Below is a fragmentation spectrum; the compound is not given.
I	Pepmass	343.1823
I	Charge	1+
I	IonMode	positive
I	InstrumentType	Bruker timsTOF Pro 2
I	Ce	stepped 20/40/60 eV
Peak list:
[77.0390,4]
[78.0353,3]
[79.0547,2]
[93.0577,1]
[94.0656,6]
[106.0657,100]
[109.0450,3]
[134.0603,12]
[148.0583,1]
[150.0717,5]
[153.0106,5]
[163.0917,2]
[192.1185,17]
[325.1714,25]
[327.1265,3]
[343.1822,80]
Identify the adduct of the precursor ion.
[M+H]+
Elemental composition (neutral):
C20H23FN2O2
Can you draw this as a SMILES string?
O=C(CCc1ccncc1)N1CCC(O)(Cc2ccccc2F)CC1
Proper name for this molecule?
1-{4-[(2-fluorophenyl)methyl]-4-hydroxypiperidin-1-yl}-3-(pyridin-4-yl)propan-1-one
